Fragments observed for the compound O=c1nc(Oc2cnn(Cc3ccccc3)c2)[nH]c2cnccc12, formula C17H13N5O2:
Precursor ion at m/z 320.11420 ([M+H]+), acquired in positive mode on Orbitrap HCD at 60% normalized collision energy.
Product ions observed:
65.03850 3
78.03373 11
80.03680 3 C4H4N2+
91.05412 100 C7H7+
92.03680 4
96.04434 3
108.03183 3
119.04791 2 C6H5N3+
120.03187 14
121.03965 38
164.04578 7 C7H6N3O2+
186.05417 2
